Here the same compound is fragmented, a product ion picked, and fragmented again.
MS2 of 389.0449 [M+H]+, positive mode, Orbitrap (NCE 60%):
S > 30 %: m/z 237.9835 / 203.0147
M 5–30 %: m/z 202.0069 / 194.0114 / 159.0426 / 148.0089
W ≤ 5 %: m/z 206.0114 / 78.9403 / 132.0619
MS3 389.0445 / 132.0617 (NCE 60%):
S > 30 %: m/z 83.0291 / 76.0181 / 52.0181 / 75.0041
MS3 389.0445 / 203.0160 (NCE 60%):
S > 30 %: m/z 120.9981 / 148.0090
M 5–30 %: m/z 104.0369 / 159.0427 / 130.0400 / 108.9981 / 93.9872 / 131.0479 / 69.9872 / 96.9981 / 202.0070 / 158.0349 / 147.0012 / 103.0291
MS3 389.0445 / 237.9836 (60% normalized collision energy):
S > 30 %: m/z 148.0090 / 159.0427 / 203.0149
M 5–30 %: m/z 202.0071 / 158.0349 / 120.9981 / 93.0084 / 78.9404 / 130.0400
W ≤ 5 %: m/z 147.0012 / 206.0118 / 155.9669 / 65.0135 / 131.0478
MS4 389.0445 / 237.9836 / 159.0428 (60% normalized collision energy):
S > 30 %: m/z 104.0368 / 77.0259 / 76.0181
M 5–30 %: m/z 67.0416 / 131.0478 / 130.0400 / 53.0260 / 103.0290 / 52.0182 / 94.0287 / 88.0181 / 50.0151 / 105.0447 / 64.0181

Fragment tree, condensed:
C15H13ClF3N4OS+, minus C9H5ClFN3OS gives C6H8F2N+
C15H13ClF3N4OS+, minus C6H8F3N gives C9H5ClN3OS+
Q: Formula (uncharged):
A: C15H12ClF3N4OS
Q: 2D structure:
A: O=C(Nc1cnc(-c2ccc(Cl)s2)nc1)N1CC2CC2(C(F)(F)F)C1
